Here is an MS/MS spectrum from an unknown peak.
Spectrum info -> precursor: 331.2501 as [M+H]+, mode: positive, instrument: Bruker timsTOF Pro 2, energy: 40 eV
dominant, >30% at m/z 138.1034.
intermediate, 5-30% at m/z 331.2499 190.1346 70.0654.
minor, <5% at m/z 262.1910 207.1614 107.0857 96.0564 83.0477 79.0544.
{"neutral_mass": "330.2420", "precursor_ion": "C19H31N4O+", "formula": "C19H30N4O", "rdbe": "7", "smiles": "O=C(CCC1CCCC1)N1CCCC1c1nnc2n1CCCCC2"}
